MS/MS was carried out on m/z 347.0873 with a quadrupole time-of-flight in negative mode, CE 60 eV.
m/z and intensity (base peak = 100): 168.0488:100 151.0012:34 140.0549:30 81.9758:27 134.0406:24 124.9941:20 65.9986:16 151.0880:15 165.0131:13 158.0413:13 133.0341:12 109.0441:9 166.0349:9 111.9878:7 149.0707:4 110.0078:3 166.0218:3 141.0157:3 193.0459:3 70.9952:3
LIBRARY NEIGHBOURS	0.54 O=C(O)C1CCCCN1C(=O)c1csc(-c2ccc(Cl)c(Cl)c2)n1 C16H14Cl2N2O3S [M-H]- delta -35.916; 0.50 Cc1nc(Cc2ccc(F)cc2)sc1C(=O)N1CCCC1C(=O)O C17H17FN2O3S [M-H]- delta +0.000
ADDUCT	[M-H]-
NEUTRAL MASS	348.0944
FORMULA	C17H17FN2O3S
FRAGMENTS	165.0131 C7H5N2OS-; 124.9941 C5H3NOS-; 81.9758 C3NS-; 65.9986 C3NO-
GROUPS	carboxylic acid, amide, benzene ring, piperidine, thiazole, aryl fluoride
SMILES	O=C(O)C1CCCCN1C(=O)c1cnc(Cc2ccc(F)cc2)s1
